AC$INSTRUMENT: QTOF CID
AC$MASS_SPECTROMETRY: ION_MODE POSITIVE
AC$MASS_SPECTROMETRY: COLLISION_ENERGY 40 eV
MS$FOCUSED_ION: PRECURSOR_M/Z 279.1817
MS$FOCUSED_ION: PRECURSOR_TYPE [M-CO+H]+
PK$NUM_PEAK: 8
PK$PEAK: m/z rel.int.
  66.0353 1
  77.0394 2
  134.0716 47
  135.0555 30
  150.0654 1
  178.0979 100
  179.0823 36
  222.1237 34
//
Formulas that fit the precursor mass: C15H22N4O3 (+0.5 ppm), C13H27N2O4P (-4.9 ppm), C14H27ClN2O3 (-5.5 ppm), C15H22F4N2 (-8.4 ppm); 16 CHNOPSFCl formulas within 10 ppm
What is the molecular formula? C15H22N4O3
Note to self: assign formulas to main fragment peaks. 222.1237 C11H16N3O2+; 179.0823 C9H11N2O2+; 178.0979 C9H12N3O+; 135.0555 C7H7N2O+; 134.0716 C7H8N3+
Identify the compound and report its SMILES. CC1Cc2c(C(=O)N3CCNC(=O)C3(C)C)n[nH]c2C(C)O1
